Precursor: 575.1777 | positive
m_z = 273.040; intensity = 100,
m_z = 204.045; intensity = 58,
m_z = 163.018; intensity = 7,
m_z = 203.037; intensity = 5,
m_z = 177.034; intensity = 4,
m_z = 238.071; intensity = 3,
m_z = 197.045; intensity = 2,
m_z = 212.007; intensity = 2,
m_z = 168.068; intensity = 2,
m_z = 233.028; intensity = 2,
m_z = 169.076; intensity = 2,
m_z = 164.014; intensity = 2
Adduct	[M+H]+
Formula	C27H26ClF3N6O3
Smiles	CCOC(=O)C(N)Cc1ccc(-c2cc(OC(c3ccc(Cl)cc3-n3ccc(C)n3)C(F)(F)F)nc(N)n2)cc1
Name	Telotristat ethyl
Instrument	Orbitrap ID-X, MSn scans merged into one pseudo-MS2
Collision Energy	stepped or merged NCE 20/30/40/60
